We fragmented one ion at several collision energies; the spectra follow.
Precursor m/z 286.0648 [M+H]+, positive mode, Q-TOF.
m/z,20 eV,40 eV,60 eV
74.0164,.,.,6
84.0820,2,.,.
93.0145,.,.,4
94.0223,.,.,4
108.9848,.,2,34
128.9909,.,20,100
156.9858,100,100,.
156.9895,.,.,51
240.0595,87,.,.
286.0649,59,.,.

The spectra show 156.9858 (C7H3ClFO+) as the strongest signal at low energy, with 128.9909 (C6H3ClF+) taking its place at high energy.
- Annotate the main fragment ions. 240.0595 C12H12ClFNO+, 156.9858 C7H3ClFO+, 128.9909 C6H3ClF+
- Top-ranked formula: C13H13ClFNO3
- 2D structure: CC1(C(=O)O)CCN(C(=O)c2cc(Cl)ccc2F)C1
